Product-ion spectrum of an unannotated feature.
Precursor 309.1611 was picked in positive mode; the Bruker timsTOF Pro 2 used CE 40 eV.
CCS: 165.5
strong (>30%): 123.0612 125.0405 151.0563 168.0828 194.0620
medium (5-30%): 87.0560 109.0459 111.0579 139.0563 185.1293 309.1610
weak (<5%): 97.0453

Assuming [M+H]+, subtracting the adduct gives 309.1611 - 1.0073 = 308.1538 Da for the neutral.
Formula: C16H21FN2O3, +0.7 ppm, RDBE 7 (one of 26 candidates at 10 ppm).
Assigned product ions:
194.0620 C10H9FNO2+, loss of C6H13NO
168.0828 C9H11FNO+, loss of C7H11NO2
151.0563 C9H8FO+, loss of C7H14N2O2
125.0405 C7H6FO+, loss of C9H16N2O2
123.0612 C8H8F+, loss of C8H14N2O3
Identified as CC1(C)COCC1NC(=O)N1CCOc2cc(F)ccc2C1 (molecular formula C16H21FN2O3).
